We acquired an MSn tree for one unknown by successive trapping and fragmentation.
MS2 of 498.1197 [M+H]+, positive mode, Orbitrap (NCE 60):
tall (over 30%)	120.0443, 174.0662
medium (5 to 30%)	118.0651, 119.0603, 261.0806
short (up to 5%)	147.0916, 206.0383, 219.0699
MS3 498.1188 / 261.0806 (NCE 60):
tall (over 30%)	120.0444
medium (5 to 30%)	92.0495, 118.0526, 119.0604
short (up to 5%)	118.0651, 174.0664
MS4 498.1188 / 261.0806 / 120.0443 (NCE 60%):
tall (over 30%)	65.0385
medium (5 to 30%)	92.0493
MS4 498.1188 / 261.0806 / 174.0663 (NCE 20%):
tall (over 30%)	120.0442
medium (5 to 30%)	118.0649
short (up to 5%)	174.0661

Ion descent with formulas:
C22H24N7OS3+, minus C10H11N3S2 gives C12H13N4OS+
1. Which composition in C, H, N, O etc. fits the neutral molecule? C22H23N7OS3
2. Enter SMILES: c1(SCc2cccc(C)c2)nnc(NC(=O)CSc2nnc(-c3ccc(N)cc3)n2CC)s1
